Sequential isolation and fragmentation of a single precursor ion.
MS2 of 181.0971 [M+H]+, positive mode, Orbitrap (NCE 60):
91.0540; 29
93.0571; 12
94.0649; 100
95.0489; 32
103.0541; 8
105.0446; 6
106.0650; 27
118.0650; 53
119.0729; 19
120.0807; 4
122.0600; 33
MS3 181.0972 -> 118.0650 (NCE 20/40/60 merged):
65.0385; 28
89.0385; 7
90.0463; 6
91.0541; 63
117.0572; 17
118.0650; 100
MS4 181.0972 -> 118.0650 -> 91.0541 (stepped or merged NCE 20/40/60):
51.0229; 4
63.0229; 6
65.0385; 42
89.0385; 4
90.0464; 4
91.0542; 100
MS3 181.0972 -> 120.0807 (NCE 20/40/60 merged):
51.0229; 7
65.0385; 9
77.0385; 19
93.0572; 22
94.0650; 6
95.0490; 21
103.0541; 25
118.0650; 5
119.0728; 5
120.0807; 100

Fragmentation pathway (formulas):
C9H13N2O2+ -(CH5NO2)-> C8H8N+ -(CHN)-> C7H7+
C9H13N2O2+ -(CH3NO2)-> C8H10N+
FORMULA	C9H12N2O2
NP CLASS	Amino acids and Peptides; Small peptides
SMILES	C(N)(Cc1ccc(N)cc1)C(=O)O
NAME	4-Amino-L-Phenylalanine
MAIN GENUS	Vigna
